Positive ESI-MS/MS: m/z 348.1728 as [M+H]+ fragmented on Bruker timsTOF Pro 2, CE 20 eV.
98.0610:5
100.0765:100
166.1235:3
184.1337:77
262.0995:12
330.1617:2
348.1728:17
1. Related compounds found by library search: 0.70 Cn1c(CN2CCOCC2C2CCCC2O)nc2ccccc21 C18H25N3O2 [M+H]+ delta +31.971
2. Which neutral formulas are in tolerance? C18H22FN3O3 (+2.9 ppm), C15H27Cl2N5 (+3.4 ppm), C13H25N5O4S (+8.1 ppm); 52 CHNOPSFCl formulas within 10 ppm
3. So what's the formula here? C18H22FN3O3
4. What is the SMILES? OC1CCCC1C1COCCN1Cc1nc(-c2ccccc2F)no1
